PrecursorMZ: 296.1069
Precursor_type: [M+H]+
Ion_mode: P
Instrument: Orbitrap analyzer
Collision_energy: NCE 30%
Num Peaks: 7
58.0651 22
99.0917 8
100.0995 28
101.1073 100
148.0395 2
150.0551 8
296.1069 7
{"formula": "C13H17N3O3S", "smiles": "CN1CCN(S(=O)(=O)Cc2noc3ccccc23)CC1"}
